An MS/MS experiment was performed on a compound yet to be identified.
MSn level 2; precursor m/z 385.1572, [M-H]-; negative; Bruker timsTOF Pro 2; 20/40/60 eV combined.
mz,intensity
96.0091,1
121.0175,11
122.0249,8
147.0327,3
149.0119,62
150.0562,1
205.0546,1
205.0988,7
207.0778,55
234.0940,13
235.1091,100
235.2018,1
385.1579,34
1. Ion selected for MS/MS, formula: C21H22FN2O4-
2. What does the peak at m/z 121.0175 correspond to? C6H3NO2-
3. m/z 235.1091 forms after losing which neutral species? C9H7FO
4. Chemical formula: C21H23FN2O4
5. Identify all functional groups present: amide; benzene ring; aryl fluoride
6. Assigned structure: CCN(CC(=O)Nc1ccc2c(c1)OCCO2)C(=O)CCc1ccc(F)cc1
7. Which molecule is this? N-{[(2,3-dihydro-1,4-benzodioxin-6-yl)carbamoyl]methyl}-N-ethyl-3-(4-fluorophenyl)propanamide
